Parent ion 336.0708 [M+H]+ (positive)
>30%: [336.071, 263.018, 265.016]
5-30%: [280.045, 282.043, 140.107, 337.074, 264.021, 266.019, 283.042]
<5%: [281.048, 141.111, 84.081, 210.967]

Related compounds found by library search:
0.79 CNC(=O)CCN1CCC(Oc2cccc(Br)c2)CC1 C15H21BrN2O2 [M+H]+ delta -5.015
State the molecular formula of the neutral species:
C15H18BrN3O
Indicative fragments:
84.081 = tetrahydropyridinium (piperidine type)
Any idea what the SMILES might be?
CCC(=O)NC1CCCN(c2ccc(Br)cc2C#N)C1
MS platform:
Bruker timsTOF Pro 2
Collision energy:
20 eV
Collision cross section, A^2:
169.4
